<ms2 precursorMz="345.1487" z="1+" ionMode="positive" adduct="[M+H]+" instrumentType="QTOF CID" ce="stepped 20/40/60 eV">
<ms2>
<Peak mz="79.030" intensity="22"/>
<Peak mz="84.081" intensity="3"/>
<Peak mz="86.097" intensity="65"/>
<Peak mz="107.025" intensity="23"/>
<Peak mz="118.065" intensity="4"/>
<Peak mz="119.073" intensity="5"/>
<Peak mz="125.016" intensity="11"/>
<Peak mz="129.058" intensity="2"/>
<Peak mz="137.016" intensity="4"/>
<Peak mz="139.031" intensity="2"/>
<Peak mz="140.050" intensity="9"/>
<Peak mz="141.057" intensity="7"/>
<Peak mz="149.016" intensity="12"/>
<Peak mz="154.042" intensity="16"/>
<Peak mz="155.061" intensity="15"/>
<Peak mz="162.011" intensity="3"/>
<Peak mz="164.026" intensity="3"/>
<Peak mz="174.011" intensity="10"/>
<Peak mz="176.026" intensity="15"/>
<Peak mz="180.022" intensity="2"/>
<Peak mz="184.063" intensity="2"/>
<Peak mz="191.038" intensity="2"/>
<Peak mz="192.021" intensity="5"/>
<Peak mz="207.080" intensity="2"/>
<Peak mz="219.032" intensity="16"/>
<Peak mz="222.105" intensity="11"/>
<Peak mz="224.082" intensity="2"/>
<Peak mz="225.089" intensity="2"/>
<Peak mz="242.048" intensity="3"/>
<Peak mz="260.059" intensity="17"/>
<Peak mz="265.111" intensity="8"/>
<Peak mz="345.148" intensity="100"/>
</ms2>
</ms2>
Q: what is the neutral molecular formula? C18H21ClN4O. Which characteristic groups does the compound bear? tertiary amine, aniline nitrogen, nitrile, benzene ring, piperidine, aryl chloride. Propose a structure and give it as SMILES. Cc1nc(C#N)c(NCC(c2ccccc2Cl)N2CCCCC2)o1.
